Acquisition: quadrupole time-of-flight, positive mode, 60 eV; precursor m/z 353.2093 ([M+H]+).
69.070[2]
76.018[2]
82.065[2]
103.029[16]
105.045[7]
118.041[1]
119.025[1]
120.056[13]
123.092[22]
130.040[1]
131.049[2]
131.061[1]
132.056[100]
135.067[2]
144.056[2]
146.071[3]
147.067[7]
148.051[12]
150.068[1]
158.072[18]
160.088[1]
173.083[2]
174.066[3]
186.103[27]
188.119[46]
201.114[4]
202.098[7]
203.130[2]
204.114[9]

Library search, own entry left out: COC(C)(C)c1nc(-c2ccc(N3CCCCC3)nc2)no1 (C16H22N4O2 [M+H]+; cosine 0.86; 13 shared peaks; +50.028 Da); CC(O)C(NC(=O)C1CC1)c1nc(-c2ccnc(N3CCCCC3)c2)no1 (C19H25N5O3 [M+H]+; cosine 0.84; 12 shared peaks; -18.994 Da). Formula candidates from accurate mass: C19H24N6O (+2.5 ppm), C15H32N2O5S (-3.3 ppm), C24H26F2 (+5.0 ppm); 35 CHNOPSFCl formulas within 10 ppm. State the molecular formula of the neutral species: C19H24N6O. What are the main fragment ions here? 158.072 C9H8N3+, 123.092 C7H11N2+, 103.029 C6H3N2+. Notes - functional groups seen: pyridine, piperidine, pyrazole. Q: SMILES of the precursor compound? Cc1n[nH]c(C)c1C(C)c1nc(-c2ccc(N3CCCCC3)nc2)no1.
